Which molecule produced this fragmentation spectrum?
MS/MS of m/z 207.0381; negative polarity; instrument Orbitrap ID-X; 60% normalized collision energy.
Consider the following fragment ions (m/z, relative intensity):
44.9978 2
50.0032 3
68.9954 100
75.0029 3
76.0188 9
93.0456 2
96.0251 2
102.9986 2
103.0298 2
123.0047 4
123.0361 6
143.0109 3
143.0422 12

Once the [M-H]- adduct is accounted for, M = 207.0381 + 1.0073 = 208.0454 Da.
Q: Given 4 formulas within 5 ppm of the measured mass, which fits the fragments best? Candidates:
C5H12N4OS2 +0.6 ppm, 14%
C12H10ClF -0.6 ppm, 0%
C10H6F2N2O +2.7 ppm, 27%
C7H7F3N2O2 -2.8 ppm, 93%
m/z 68.9954 is explained by C7H7F3N2O2 as CF3-; no subformula of C10H6F2N2O matches it.
Most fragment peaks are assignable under C7H7F3N2O2, so it is kept (-2.8 ppm, RDBE 4).
Product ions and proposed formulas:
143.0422 C6H5F2N2-, loss of CHFO2
123.0361 C6H4FN2-, loss of CH2F2O2
76.0188 C5H2N-, loss of C2H4F3NO2
68.9954 CF3-, loss of C6H6N2O2
This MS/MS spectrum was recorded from Cc1cc(C(F)(F)F)nn1CC(=O)O, which has the formula C7H7F3N2O2.
